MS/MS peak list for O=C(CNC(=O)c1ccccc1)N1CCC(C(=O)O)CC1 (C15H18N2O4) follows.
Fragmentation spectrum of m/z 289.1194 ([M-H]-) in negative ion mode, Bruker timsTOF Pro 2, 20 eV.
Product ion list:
128.071 503 C6H10NO2-, 160.041 249 C9H6NO2-, 177.067 61 C9H9N2O2-, 245.130 223 C14H17N2O2-, 289.119 1000 C15H17N2O4-
